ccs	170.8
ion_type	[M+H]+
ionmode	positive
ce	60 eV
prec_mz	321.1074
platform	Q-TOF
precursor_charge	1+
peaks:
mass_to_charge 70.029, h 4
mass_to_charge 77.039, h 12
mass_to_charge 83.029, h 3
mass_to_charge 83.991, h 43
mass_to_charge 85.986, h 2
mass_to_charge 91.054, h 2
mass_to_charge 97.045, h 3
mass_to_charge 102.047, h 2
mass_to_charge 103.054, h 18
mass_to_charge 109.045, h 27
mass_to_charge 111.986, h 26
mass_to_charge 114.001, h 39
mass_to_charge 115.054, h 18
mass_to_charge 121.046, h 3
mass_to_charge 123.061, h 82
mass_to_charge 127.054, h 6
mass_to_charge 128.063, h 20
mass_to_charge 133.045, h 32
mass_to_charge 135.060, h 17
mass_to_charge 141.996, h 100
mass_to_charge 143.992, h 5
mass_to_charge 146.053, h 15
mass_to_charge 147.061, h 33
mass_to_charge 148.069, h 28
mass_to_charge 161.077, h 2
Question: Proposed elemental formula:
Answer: C16H17FN2O2S
Question: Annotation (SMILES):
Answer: Cc1cc(F)ccc1C1CCCN1C(=O)c1csc(CO)n1
